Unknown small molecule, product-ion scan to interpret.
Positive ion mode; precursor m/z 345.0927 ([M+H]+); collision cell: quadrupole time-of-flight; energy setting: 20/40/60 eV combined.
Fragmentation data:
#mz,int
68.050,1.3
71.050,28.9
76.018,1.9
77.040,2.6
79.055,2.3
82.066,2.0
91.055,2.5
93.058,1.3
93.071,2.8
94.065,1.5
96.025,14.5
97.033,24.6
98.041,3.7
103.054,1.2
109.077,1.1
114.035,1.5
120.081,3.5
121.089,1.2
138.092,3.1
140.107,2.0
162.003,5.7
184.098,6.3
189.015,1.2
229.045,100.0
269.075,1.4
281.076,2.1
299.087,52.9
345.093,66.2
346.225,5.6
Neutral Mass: 344.0842
Formula: C14H17FN2O5S
Groups: carboxylic acid, sulfonamide, pyridine, pyrrolidine, aryl fluoride
Smiles: O=C(O)C1C(C2CCCO2)CCN1S(=O)(=O)c1cncc(F)c1
